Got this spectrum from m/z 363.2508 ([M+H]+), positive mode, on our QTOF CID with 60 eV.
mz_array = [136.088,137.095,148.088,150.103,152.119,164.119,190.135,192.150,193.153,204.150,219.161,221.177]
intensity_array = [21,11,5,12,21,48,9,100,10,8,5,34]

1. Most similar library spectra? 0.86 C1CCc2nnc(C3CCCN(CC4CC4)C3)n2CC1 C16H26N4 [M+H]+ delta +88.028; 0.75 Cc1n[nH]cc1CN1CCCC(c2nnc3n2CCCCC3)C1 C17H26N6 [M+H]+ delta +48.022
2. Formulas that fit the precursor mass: C18H30N6O2 (+1.4 ppm), C23H32F2O (+3.9 ppm), C23H30N4 (-9.7 ppm); 24 CHNOPSFCl formulas within 10 ppm
3. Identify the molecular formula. C18H30N6O2
4. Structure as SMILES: CCCC(NC(N)=O)C(=O)N1CCCC(c2nnc3n2CCCCC3)C1
